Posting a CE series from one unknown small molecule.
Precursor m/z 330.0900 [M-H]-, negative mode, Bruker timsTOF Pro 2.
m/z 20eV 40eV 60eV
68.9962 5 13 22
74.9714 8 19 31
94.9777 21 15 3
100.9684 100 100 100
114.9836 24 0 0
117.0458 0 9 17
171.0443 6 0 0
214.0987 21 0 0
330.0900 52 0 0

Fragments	214.0987 C12H12N3O-; 117.0458 C7H5N2-; 114.9836 C2H2F3S-; 100.9684 CF3S-; 94.9777 C2HF2S-; 74.9714 C2FS-; 68.9962 CF3-
Formula	C14H16F3N3OS
Smiles	FC(F)(F)SCC(=O)NCc1nc2ccccc2n1C(C)C
Name	N-{[1-(propan-2-yl)-1H-1,3-benzodiazol-2-yl]methyl}-2-[(trifluoromethyl)sulfanyl]acetamide
